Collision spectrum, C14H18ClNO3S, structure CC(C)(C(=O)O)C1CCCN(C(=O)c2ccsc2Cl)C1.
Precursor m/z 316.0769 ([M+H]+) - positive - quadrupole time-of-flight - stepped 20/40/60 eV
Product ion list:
72.985[3]  81.988[2]  116.957[8]  144.952[100]  270.072[44]  298.067[7]  316.078[13]
Collision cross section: 165.3
